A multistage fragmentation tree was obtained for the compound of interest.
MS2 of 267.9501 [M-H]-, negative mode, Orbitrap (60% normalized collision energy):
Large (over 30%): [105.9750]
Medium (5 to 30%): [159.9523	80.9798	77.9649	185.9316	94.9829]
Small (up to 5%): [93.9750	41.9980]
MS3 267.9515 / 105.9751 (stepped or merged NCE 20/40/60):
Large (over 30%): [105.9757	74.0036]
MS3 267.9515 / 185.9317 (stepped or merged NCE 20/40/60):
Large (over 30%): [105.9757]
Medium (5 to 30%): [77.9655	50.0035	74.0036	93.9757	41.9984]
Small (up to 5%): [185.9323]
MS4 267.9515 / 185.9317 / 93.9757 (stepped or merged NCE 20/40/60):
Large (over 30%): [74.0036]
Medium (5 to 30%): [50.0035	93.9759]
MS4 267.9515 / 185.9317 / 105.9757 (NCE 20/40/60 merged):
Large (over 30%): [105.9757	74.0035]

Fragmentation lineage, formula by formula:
C7H7ClNO4S2-, minus C2H7ClO gives C5NO3S2-
Formula: C7H8ClNO4S2
Smiles: CCOC(=O)NS(=O)(=O)c1ccc(Cl)s1
